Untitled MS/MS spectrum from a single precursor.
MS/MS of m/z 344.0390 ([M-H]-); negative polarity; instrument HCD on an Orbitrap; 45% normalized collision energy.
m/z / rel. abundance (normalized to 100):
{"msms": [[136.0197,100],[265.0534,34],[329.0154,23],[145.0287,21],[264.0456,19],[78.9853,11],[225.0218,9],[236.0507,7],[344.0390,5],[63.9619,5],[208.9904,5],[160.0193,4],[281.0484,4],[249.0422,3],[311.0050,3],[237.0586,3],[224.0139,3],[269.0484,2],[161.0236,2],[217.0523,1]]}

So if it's [M-H]-, the molecule itself is 344.0390 + 1.0073 = 345.0463 Da.
The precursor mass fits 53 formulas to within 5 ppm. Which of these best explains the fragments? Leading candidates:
C12H13ClFN5O2S +0.1 ppm, 98%
C11H13FN5O3PS +0.6 ppm, 95%
C20H11NO3S +0.9 ppm, 95%
C17H12FNO4S -2.4 ppm, 100%
C8H14F2N5O4PS -2.7 ppm, 100%
Result: C17H12FNO4S (-2.4 ppm, RDBE 12). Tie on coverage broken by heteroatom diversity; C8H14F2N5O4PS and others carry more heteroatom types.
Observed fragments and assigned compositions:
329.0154 C16H8FNO4S-, loss of a methyl radical (CH3)
265.0534 C16H8FNO2-, loss of CH3O2S
264.0456 C16H7FNO2-, loss of CH4O2S
236.0507 C15H7FNO-, loss of C2H4O3S
225.0218 C10H9O4S-, loss of C7H2FN
208.9904 C9H5O4S-, loss of C8H6FN
145.0287 C9H5O2-, loss of C8H6FNO2S
78.9853 CH3O2S-, loss of C16H8FNO2
63.9619 O2S-, loss of C17H11FNO2
Fragment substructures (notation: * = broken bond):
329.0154 *S(=O)(=O)c1ccc(Oc2cc(F)cc(C#N)c2)c2c1C(=O)CC2
265.0534 *c1ccc(Oc2cc(F)cc(C#N)c2)c2c1C(=O)CC2
264.0456 *c1ccc(Oc2cc(F)cc(C#N)c2)c2c1C(=O)CC2
225.0218 *Oc1ccc(S(C)(=O)=O)c2c1CCC2=O
So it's N#Cc1cc(F)cc(Oc2ccc(S(C)(=O)=O)c3c2CCC3=O)c1, which fits C17H12FNO4S.
